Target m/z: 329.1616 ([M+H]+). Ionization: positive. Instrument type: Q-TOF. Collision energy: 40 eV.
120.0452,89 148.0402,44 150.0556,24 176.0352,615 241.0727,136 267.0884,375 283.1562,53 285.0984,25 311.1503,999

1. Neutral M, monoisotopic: 328.1535
2. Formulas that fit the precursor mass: C10H26ClN6O2P (0.0 ppm), C17H20N4O3 (+2.4 ppm), C12H21ClN8O (+5.0 ppm), C17H20F4N2 (-5.9 ppm), C14H24N4O3S (-7.9 ppm); 44 CHNOPSFCl formulas within 10 ppm
3. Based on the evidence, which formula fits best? C17H20N4O3
4. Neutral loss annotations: H2O (water) to 311.1503
5. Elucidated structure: CCC(CC)c1cc(NC(=O)c2cccc3c2oc(=O)n3C)[nH]n1
